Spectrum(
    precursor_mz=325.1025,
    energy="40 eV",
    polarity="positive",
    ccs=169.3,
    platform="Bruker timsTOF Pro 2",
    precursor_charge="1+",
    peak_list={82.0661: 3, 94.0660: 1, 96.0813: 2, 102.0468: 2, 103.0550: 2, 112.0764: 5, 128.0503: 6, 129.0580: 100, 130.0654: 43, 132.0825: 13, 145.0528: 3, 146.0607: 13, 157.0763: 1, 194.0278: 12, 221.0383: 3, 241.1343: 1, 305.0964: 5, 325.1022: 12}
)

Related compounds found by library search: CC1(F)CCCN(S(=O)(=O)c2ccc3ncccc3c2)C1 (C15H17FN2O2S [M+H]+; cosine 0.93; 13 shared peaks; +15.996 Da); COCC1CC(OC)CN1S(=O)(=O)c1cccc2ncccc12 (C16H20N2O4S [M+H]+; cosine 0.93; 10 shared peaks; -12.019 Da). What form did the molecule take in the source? [M+H]+. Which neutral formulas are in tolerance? C15H17FN2O3S (+2.6 ppm), C26H12 (+4.1 ppm), C10H17F5N2O2S (+6.6 ppm); 77 CHNOPSFCl formulas within 10 ppm. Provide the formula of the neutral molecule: C15H17FN2O3S. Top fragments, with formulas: 305.0964 C15H17N2O3S+; 194.0278 C6H9FNO3S+; 132.0825 C6H11FNO+; 130.0654 C9H8N+; 112.0764 C6H10NO+. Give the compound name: [3-fluoro-1-(quinoline-5-sulfonyl)piperidin-3-yl]methanol. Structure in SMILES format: O=S(=O)(c1cccc2ncccc12)N1CCCC(F)(CO)C1.
